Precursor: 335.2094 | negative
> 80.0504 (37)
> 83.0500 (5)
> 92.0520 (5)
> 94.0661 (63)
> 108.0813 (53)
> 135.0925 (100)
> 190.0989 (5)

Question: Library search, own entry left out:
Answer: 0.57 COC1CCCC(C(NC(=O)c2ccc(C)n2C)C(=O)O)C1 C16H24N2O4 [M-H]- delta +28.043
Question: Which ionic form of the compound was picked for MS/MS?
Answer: [M-H]-
Question: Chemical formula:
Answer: C17H28N4O3
Question: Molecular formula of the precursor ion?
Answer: C17H27N4O3-
Question: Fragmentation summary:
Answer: 135.0925 C8H11N2-, 108.0813 C7H10N-, 94.0661 C6H8N-
Question: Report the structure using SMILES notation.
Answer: COC1(CO)CCCN(C(=O)NCc2c(C3CCC3)cnn2C)C1
Question: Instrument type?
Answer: Bruker timsTOF Pro 2
Question: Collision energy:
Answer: 40 eV
Question: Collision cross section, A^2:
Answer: 183.3
